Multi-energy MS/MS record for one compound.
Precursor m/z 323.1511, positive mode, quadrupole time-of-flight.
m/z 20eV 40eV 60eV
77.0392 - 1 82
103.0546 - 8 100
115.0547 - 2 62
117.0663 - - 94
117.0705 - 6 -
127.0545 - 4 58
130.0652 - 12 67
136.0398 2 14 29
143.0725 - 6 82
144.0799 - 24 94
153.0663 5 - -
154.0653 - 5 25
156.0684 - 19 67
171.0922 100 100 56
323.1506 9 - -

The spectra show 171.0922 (C11H11N2+) as the strongest signal at low energy, with 103.0546 (C8H7+) taking its place at high energy.
1. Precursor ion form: [M+H]+
2. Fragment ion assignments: 171.0922 C11H11N2+; 156.0684 C10H8N2+; 154.0653 C11H8N+; 136.0398 C7H6NO2+; 130.0652 C9H8N+; 103.0546 C8H7+; 77.0392 C6H5+
3. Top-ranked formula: C18H18N4O2
4. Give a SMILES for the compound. CC(NC(=O)c1cc(C2CC2)on1)c1cccc(-n2cccn2)c1
5. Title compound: 5-cyclopropyl-N-{1-[3-(1H-pyrazol-1-yl)phenyl]ethyl}-1,2-oxazole-3-carboxamide
